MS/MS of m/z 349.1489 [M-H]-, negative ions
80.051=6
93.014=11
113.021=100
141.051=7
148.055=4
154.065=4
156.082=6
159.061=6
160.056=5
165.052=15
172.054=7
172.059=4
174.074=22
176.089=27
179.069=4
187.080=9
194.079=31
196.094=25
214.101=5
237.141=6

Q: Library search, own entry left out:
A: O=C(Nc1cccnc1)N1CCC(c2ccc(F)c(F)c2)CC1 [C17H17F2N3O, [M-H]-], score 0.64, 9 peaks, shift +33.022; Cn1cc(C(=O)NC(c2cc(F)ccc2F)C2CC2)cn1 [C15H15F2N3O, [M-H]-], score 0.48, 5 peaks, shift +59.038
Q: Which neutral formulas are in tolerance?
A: C19H24ClFN2O (+0.2 ppm), C17H20F2N4O2 (+2.1 ppm), C11H22F4N4O4 (-4.4 ppm), C19H27ClN2S (-6.2 ppm); 60 CHNOPSFCl formulas within 10 ppm
Q: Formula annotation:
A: C17H20F2N4O2
Q: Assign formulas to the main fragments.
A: 196.094 C11H12F2N-, 194.079 C11H10F2N-, 165.052 C10H7F2-, 156.082 C11H10N-, 141.051 C8H7F2-, 113.021 C6H3F2-, 93.014 C6H2F-, 80.051 C5H6N-
Q: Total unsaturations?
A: 9
Q: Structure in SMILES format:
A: c1(CCN2CCC(c3cccc(F)c3F)CC2)cn(CC(=O)O)nn1
Q: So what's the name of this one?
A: 2-(4-{2-[4-(2,3-difluorophenyl)piperidin-1-yl]ethyl}-1H-1,2,3-triazol-1-yl)acetic acid
Q: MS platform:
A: Bruker timsTOF Pro 2
Q: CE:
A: 40 eV
Q: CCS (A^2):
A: 179.3
